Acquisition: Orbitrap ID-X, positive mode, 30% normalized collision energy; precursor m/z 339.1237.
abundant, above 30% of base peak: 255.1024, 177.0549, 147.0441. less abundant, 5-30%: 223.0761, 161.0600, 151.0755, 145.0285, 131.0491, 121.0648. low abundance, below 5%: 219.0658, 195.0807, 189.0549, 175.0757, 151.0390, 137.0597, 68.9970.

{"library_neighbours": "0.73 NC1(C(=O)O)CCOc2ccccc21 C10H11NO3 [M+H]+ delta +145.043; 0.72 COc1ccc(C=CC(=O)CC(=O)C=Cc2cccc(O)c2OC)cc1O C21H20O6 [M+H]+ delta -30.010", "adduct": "[M+H]+", "candidate_formulas": "C13H15F5N4O (-0.5 ppm), C13H23F5S2 (+0.9 ppm), C20H18O5 (+3.0 ppm), C18H20F2O2S (+3.6 ppm), C12H23ClN4O3S (-4.5 ppm); 38 CHNOPSFCl formulas within 5 ppm", "formula": "C20H18O5", "precursor_ion": "C20H19O5+", "class": "Diarylheptanoids / Linear diarylheptanoids", "groups": "ketone, phenol, methoxy, benzene ring", "smiles": "COc1cc(C=CC(=O)CC(=O)C=Cc2ccc(O)cc2)ccc1O", "name": "Demethoxycurcumin", "reported_from": "Curcuma longa, Etlingera elatior, Curcuma xanthorrhiza and 9 more"}
